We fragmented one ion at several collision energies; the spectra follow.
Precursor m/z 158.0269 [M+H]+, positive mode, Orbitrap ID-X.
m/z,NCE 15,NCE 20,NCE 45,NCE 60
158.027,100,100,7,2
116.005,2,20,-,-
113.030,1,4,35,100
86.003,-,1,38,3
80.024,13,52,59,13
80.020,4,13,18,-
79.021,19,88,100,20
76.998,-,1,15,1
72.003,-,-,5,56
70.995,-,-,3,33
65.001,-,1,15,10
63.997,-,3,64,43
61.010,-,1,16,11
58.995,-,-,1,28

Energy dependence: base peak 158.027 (C6H8NO2S+) at low CE -> 113.030 (C5H7NS+) at high CE.
Question: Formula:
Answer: C6H7NO2S
Question: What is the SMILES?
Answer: OC(=O)Cc1cnc(C)s1
